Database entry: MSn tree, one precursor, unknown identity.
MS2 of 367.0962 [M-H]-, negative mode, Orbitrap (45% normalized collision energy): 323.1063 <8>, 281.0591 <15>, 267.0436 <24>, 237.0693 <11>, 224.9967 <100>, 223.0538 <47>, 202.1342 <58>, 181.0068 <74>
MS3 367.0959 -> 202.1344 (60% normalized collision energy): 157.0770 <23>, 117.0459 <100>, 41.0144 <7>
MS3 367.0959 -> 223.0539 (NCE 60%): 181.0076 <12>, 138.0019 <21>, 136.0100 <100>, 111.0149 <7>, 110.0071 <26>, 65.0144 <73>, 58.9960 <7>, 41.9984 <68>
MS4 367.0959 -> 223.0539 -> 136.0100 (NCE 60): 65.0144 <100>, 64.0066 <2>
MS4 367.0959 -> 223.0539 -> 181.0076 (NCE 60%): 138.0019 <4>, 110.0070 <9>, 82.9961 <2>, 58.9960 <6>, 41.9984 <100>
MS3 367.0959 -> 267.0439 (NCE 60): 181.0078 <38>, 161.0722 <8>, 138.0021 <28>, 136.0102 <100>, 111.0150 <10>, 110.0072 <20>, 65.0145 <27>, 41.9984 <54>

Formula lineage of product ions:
C16H19N2O6S- -(C6H8O4)-> C10H11N2O2S- -(C4H7O2)-> C6H4N2S-
C16H19N2O6S- -(C6H8O4)-> C10H11N2O2S- -(C3H6)-> C7H5N2O2S-
C16H19N2O6S- -(C5H8O2)-> C11H11N2O4S-
{"formula": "C16H20N2O6S", "smiles": "c1(C(=O)O)sc2[nH]c(=O)n(C(C)(C)C(=O)OC(C)(C)C)c(=O)c2c1C"}
